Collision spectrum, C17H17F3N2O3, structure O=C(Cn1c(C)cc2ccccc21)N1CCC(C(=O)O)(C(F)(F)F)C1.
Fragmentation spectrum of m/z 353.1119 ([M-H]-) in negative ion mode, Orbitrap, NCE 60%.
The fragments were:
[41.9981, 5] CNO-; [68.9952, 5] CF3-; [78.0343, 3] C5H4N-; [98.0406, 3]; [109.0265, 4] C4H4F3-; [114.0355, 3]; [129.0579, 3] C9H7N-; [130.0656, 66] C9H8N-; [142.0656, 57] C10H8N-; [144.0813, 4] C10H10N-; [154.0658, 2] C11H8N-; [170.0604, 100] C11H8NO-
